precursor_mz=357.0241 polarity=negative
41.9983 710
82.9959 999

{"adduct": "[M+Cl]-", "formula": "C15H15ClN2O2S", "fragments": "82.9959 C4H3S-, 41.9983 CNO-", "smiles": "O=C(Cc1ccc(Cl)cc1)NCCNC(=O)c1cccs1", "name": "N-(2-{[(4-chlorophenyl)acetyl]amino}ethyl)thiophene-2-carboxamide", "instrument": "Orbitrap ID-X", "collision_energy": "NCE 60"}
